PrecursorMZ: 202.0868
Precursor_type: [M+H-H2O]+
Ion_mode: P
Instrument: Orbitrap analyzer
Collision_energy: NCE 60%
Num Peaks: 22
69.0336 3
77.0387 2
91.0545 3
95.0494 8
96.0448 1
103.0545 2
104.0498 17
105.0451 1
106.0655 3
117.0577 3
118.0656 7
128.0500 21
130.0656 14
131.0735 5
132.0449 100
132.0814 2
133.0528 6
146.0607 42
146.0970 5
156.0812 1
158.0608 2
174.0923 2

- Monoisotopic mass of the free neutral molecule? 219.0895
- Elemental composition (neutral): C12H13NO3
- Functional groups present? carboxylic acid; lactam; benzene ring
- Any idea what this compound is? 3-(2-oxo-1,2,3,4-tetrahydroquinolin-3-yl)propanoic acid
- Connectivity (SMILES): C1(=O)Nc2ccccc2CC1CCC(=O)O
